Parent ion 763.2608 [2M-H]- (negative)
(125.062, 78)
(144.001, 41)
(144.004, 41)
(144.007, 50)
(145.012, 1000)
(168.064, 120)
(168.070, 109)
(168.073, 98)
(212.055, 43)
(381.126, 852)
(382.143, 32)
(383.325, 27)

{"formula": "C18H20F2N2O5", "precursor_ion": "C36H39F4N4O10-", "smiles": "O=C(O)C1CCC(NC(=O)N2CC3Oc4c(F)ccc(F)c4OC3C2)CC1", "instrument": "Bruker timsTOF Pro 2", "collision_energy": "60 eV", "ccs": "281.5"}
